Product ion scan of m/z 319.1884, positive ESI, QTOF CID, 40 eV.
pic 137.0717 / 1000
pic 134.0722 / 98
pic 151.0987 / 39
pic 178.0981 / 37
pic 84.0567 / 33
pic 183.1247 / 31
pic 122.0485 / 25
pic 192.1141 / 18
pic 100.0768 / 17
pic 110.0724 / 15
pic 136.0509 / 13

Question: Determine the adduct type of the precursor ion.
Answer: [M+H]+
Question: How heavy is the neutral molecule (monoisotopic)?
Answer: 318.1804
Question: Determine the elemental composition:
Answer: C15H22N6O2
Question: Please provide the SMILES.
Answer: COC1CC(c2nc(C)n[nH]2)N(C(=O)c2cc(C(C)C)[nH]n2)C1
